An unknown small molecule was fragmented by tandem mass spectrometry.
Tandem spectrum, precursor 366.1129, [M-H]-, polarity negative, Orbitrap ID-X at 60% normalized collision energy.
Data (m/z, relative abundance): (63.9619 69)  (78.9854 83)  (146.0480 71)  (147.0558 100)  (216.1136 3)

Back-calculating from [M-H]-, 366.1129 + 1.0073 yields a neutral mass of 367.1202 Da.
How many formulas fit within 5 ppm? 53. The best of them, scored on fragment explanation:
C16H21N3O5S 0.0 ppm, 100%
C11H22ClN7O3S +2.3 ppm, 100%
C10H22N7O4PS +2.8 ppm, 100%
Equal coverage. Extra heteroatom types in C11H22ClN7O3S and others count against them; C16H21N3O5S stands (0.0 ppm, RDBE 8).
Fragment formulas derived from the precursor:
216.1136 C12H14N3O-, loss of C4H6O4S
147.0558 C8H7N2O-, loss of C8H13NO4S
146.0480 C8H6N2O-, loss of C8H14NO4S
78.9854 CH3O2S-, loss of C15H17N3O3
63.9619 O2S-, loss of C16H20N3O3
Output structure Cc1ccc2oc(N3CCN(CCS(=O)(=O)CC(=O)O)CC3)nc2c1, formula C16H21N3O5S.
